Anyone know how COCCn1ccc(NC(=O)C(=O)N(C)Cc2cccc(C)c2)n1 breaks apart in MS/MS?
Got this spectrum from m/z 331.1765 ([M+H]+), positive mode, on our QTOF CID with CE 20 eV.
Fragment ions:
105.0703 = 100 (C8H9+); 136.1125 = 4 (C9H14N+); 168.0778 = 7 (C7H10N3O2+); 180.0773 = 14 (C8H10N3O2+); 246.1616 = 10; 272.1400 = 29; 331.1771 = 59 (C17H23N4O3+)
CCS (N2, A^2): 183.9
